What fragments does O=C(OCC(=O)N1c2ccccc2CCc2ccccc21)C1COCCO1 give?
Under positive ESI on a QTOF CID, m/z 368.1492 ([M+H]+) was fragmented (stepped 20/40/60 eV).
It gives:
87.0439 ... 21; 91.0539 ... 3; 173.0449 ... 2; 180.0812 ... 7; 192.0812 ... 3; 193.0888 ... 16; 196.1122 ... 8; 206.0964 ... 5; 207.1039 ... 4; 208.1123 ... 24; 218.0964 ... 5; 220.0758 ... 4; 221.0823 ... 4; 236.1074 ... 31; 254.1178 ... 100; 368.1489 ... 13
Ion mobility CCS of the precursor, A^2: 182.5
